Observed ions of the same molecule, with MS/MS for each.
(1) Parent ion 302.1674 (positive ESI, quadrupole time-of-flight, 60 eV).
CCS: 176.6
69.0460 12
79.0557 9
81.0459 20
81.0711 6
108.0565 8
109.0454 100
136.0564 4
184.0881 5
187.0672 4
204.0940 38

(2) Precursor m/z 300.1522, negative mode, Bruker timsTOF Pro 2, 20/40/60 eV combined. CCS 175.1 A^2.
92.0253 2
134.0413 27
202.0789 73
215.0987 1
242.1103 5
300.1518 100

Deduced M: 301.1601 from 302.1674 as [M+H]+; 301.1595 from 300.1522 as [M-H]-.
{"formula": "C17H20FN3O", "fragments": "from the [M+H]+ precursor, 204.0940 C11H11FN3+, 187.0672 C11H8FN2+, 109.0454 C7H6F+, 81.0711 C6H9+", "smiles": "OCC1CCCC1Nc1ccnc(Cc2ccc(F)cc2)n1"}
